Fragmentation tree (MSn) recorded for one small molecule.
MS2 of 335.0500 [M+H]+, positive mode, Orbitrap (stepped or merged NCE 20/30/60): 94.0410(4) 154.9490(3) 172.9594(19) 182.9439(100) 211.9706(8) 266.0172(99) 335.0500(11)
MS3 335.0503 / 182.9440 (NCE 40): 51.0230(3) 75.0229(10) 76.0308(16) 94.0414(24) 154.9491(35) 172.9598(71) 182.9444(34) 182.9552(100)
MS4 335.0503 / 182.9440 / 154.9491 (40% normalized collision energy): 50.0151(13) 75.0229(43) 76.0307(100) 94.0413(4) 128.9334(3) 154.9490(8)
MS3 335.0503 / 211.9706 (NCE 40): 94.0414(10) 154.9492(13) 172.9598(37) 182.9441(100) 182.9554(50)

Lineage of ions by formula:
C14H16BrN4O+, minus C7H12N4 gives C7H4BrO+, minus CO gives C6H4Br+
C14H16BrN4O+, minus C6H9N3 gives C8H7BrNO+
Question: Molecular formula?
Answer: C14H15BrN4O
Question: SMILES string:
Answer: O=C(c1cccc(Br)c1)N1CCC(n2ccnn2)CC1
